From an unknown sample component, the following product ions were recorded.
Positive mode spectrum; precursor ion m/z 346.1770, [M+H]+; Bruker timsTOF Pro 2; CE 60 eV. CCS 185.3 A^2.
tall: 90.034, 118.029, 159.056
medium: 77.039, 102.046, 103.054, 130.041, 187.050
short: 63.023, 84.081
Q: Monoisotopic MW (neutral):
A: 345.1689
Q: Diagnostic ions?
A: 77.039 = phenyl
Q: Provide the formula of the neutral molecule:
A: C18H23N3O4
Q: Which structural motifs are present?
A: amide, methoxy, benzene ring, morpholine
Q: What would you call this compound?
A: 6-(methoxymethyl)-2,2-dimethyl-4-[3-(5-methyl-1,3,4-oxadiazol-2-yl)benzoyl]morpholine
Q: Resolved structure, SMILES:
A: COCC1CN(C(=O)c2cccc(-c3nnc(C)o3)c2)CC(C)(C)O1
